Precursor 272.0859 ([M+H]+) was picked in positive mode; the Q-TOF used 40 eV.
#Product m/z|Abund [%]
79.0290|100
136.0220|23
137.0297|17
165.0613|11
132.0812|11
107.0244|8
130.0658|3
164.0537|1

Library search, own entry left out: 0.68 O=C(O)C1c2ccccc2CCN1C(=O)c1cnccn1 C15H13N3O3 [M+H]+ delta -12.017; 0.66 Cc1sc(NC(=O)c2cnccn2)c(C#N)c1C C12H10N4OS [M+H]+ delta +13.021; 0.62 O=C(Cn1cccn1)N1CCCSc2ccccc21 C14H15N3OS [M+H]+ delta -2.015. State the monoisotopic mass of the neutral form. 271.0779. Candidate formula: C14H13N3OS. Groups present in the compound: amide; thioether; benzene ring. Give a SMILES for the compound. O=C(c1cnccn1)N1CCCSc2ccccc21.
